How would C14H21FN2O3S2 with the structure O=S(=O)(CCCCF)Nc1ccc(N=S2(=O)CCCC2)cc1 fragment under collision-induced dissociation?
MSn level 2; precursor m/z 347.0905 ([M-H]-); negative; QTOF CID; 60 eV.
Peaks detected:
# tall [>30%]
117.045, 152.005 [C6H4N2OS-], 153.013 [C6H5N2OS-], 157.077, 159.092
# medium [5-30%]
63.962 [O2S-], 104.039, 105.045, 115.029, 119.017 [C4H7O2S-], 119.062, 130.054, 132.081, 135.002 [C6H3N2S-], 139.024 [C4H8FO2S-], 143.062, 145.076, 150.997 [C6H3N2OS-], 151.001
# short [<5%]
118.066
Ion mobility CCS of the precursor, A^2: 196.6
